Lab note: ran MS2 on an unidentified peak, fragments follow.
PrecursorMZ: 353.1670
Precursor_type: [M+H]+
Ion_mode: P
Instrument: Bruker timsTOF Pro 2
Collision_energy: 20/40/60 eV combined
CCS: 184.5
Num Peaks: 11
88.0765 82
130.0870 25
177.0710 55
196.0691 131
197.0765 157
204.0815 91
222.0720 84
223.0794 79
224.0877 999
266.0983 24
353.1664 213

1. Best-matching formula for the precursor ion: C21H22FN2O2+
2. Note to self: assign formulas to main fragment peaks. 224.0877 C15H11FN+; 223.0794 C15H10FN+; 222.0720 C15H9FN+; 88.0765 C4H10NO+
3. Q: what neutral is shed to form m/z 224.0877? C6H11NO2
4. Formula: C21H21FN2O2
5. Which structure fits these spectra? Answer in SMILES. c1cc(F)cc2c(CCC(=O)N3CC(CO)C3)c(-c3ccccc3)[nH]c12
